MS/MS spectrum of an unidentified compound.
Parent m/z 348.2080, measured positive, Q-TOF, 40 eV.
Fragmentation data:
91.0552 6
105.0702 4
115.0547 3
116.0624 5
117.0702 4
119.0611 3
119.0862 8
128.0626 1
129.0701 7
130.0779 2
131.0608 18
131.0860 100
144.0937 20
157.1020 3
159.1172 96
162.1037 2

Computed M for [M+H]+: 348.2080 - 1.0073 = 347.2007
10 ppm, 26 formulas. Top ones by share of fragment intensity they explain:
C19H26FN3O2 -0.5 ppm, 97%
C22H25N3O +2.8 ppm, 97%
C19H29N3OS -6.9 ppm, 97%
C15H22FN9 +7.2 ppm, 97%
Both C22H25N3O and C15H22FN9 annotate the same product ions, yet the formula is C22H25N3O (+2.8 ppm, RDBE 12).
The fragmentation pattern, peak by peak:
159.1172 C12H15+, loss of C10H11N3O
144.0937 C11H12+, loss of C11H14N3O
131.0860 C10H11+, loss of C12H15N3O
131.0608 C8H7N2+, loss of C14H19NO
129.0701 C10H9+, loss of C12H17N3O
119.0862 C9H11+, loss of C13H15N3O
117.0702 C9H9+, loss of C13H17N3O
116.0624 C9H8+, loss of C13H18N3O
91.0552 C7H7+, loss of C15H19N3O
Substructure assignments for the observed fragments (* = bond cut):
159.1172 *C1(c2cc(C)cc(C)c2)CCC1
131.0608 *Cc1nc2ccccc2[nH]1
Best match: Cc1cc(C)cc(C2(C(=O)N(C)Cc3nc4ccccc4[nH]3)CCC2)c1 [C22H25N3O]
